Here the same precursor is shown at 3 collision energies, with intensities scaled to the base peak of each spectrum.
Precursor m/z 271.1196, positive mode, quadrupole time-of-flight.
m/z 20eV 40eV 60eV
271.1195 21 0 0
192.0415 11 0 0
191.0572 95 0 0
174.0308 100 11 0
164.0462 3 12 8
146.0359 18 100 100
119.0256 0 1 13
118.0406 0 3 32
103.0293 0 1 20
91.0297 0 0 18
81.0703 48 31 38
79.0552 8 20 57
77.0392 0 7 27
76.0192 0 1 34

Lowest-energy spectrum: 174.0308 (C8H4N3O2+) on top. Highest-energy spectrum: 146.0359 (C7H4N3O+) on top.
Adduct:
[M+H]+
What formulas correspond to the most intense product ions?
191.0572 C8H7N4O2+; 174.0308 C8H4N3O2+; 146.0359 C7H4N3O+; 118.0406 C6H4N3+; 81.0703 C6H9+; 79.0552 C6H7+; 77.0392 C6H5+
Elemental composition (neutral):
C14H14N4O2
Structural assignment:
O=C(NC1CC2CC2C1)c1cc2c(=O)[nH]cnc2cn1
